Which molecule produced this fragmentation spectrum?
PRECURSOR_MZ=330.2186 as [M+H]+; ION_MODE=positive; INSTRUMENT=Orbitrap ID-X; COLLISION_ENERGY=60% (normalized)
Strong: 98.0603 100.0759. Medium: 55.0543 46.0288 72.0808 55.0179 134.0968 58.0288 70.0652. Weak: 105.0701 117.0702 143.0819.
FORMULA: C19H27N3O2
SMILES: CCC(CNC(=O)C1CCCC(=O)N1)N1CCc2ccccc2C1
